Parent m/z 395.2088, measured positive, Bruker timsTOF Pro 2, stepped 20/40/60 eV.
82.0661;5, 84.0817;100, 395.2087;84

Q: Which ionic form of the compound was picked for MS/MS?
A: [M+H]+
Q: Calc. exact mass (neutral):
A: 394.2005
Q: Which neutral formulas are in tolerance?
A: C22H26N4O3 (+2.6 ppm), C19H30N4O3S (-5.9 ppm), C17H24F2N8O (-6.6 ppm); 70 CHNOPSFCl formulas within 10 ppm
Q: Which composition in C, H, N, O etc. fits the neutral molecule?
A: C22H26N4O3
Q: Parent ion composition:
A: C22H27N4O3+
Q: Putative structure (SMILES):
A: CN1CCCC1C(=O)N1CCN(C(=O)c2ccc(Oc3ccccc3)cn2)CC1
